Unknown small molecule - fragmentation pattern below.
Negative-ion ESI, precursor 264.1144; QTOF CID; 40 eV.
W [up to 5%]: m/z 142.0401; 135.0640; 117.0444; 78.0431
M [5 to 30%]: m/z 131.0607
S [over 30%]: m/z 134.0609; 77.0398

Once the [M-H]- adduct is accounted for, M = 264.1144 + 1.0073 = 265.1217 Da.
Of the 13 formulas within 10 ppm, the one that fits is C16H15N3O (+0.6 ppm, RDBE 11).
Working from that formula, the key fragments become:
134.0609 C8H8NO-, loss of C8H6N2
131.0607 C8H7N2-, loss of C8H7NO
77.0398 C6H5-, loss of C10H9N3O
Fragmentation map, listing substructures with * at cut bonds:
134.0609 *N(C)C(=O)c1ccccc1
131.0607 *Cc1nc2ccccc2[nH]1
77.0398 *c1ccccc1
Identified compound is N-[(1H-1,3-benzodiazol-2-yl)methyl]-N-methylbenzamide; C16H15N3O; CN(Cc1nc2ccccc2[nH]1)C(=O)c1ccccc1
